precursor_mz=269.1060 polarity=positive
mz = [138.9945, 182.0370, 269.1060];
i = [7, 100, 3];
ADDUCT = [M+H]+
FORMULA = C13H17ClN2O2
FRAGMENTS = 182.0370 C9H9ClNO+; 138.9945 C7H4ClO+
CLASS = Benzene and substituted derivatives / Benzoic acids and derivatives
NAME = moclobemide
SMILES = C1COCCN1CCNC(=O)c1ccc(Cl)cc1
INSTRUMENT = Orbitrap ID-X
COLLISION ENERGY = NCE 30
